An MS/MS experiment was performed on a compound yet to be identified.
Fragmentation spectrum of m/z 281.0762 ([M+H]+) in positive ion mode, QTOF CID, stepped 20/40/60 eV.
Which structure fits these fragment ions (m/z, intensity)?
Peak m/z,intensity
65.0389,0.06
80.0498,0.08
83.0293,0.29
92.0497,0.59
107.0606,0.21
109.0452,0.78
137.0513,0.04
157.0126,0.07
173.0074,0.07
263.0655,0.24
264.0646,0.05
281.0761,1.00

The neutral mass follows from [M+H]+ as 281.0762 - 1.0073 = 280.0689 Da.
The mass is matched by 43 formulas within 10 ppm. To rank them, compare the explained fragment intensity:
C10H14F2N2O3S -1.4 ppm, 98%
C8H8F4N6O -2.3 ppm, 98%
C13H13FN2O2S +2.7 ppm, 98%
Both C13H13FN2O2S and C8H8F4N6O annotate the same product ions, yet the formula is C13H13FN2O2S (+2.7 ppm, RDBE 8).
Can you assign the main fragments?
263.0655 C13H12FN2OS+, loss of water (H2O)
173.0074 C7H6FO2S+, loss of C6H8N2
157.0126 C7H6FOS+, loss of C6H8N2O
109.0452 C7H6F+, loss of C6H8N2O2S; fluorobenzyl
107.0606 C6H7N2+, loss of C7H7FO2S
92.0497 C6H6N+, loss of C7H8FNO2S
80.0498 C5H6N+, loss of C8H8FNO2S
Likely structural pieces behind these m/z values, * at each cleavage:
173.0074 *S(=O)(=O)c1ccc(F)c(C)c1
109.0452 *c1ccc(F)c(C)c1
107.0606 *NCc1ccccn1
92.0497 *Cc1ccccn1
The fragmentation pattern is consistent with n1ccccc1CNS(=O)(=O)c1ccc(F)c(C)c1, formula C13H13FN2O2S.
